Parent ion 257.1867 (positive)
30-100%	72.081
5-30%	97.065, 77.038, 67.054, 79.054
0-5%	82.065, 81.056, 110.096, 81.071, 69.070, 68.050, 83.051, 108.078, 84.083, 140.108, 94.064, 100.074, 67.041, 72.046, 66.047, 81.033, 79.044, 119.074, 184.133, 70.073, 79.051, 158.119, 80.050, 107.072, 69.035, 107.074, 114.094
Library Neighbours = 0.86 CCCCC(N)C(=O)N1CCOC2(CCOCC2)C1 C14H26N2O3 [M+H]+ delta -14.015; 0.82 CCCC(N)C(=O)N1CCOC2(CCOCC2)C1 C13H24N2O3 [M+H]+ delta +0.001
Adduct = [M+H]+
Formula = C13H24N2O3
Fragments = 110.096 C7H12N+, 97.065 C6H9O+, 82.065 C5H8N+, 81.056 C5H7N+, 79.054 C6H7+, 77.038 C6H5+, 72.081 C4H10N+, 67.054 C5H7+
Smiles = C(=O)(C(N)C(C)C)N1CCOC2(CCOCC2)C1
Name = (2S)-2-amino-1-{1,9-dioxa-4-azaspiro[5.5]undecan-4-yl}-3-methylbutan-1-one
Instrument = Bruker timsTOF Pro 2
Collision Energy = 60 eV
Ccs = 163.0
